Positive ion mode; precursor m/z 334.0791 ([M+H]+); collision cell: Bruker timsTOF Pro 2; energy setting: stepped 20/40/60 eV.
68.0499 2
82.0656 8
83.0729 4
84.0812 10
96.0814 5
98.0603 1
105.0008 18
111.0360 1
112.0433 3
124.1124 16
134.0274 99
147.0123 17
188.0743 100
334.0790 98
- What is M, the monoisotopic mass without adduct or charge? 333.0714
- Which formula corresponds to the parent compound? C13H17ClFN3O2S
- What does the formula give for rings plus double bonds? 6
- Annotated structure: O=S(=O)(C1CC1)N1CCC(Nc2ncc(Cl)cc2F)CC1
